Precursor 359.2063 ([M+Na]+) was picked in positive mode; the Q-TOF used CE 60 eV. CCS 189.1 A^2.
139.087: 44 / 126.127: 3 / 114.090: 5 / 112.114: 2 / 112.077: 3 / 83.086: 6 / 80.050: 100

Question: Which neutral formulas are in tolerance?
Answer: C14H29FN4O4 (-0.6 ppm), C16H33ClN2O3 (-2.7 ppm), C17H28N4O3 (+2.8 ppm), C15H25FN8 (-4.6 ppm), C12H29ClN8O (+5.3 ppm); 17 CHNOPSFCl formulas within 10 ppm
Question: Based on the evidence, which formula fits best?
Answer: C17H28N4O3
Question: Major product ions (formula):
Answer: 139.087 C7H11N2O+, 126.127 C8H16N+, 114.090 C6H12NO+, 83.086 C6H11+, 80.050 C5H6N+
Question: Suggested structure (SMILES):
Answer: COC1CC(c2nnc(C)o2)N(CC(=O)N(C)C2CCCCC2)C1
